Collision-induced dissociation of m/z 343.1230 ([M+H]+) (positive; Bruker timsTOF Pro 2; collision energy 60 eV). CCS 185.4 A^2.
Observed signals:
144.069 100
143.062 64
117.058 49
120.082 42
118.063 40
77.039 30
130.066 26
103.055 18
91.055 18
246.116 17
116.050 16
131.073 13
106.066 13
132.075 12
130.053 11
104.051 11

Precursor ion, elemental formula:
C17H19N4O2S+
State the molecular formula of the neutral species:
C17H18N4O2S
Moieties:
aniline nitrogen, nitrile, sulfonamide, benzene ring, piperazine
Putative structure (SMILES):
c1(N2CCN(c3ccccc3)CC2)ccc(S(N)(=O)=O)cc1C#N
